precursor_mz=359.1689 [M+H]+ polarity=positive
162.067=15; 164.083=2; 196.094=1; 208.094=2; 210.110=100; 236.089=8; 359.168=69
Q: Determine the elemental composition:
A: C19H20F2N4O
Q: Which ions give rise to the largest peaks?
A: 210.110 C12H14F2N+, 162.067 C8H8N3O+
Q: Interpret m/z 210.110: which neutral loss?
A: C7H7N3O
Q: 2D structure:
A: Cn1cc(-c2cc(CN3CCCC(c4cc(F)ccc4F)C3)on2)cn1
Q: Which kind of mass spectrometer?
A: Bruker timsTOF Pro 2
Q: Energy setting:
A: 20 eV
Q: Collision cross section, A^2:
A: 192.4
